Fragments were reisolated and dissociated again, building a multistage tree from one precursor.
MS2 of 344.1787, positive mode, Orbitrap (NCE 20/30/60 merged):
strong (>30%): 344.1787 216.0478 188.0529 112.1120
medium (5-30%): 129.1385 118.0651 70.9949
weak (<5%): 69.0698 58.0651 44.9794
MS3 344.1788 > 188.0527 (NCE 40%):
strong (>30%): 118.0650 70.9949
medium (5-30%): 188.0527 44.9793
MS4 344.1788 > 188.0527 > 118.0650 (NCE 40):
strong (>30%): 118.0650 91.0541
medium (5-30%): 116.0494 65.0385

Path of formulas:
C19H26N3OS+ -(C8H16N2O)-> C11H10NS+
ADDUCT	[M+H]+
FORMULA	C19H25N3OS
SMILES	Cc1ccc(-c2nc(CC(=O)NCC3CCN(C)CC3)cs2)cc1
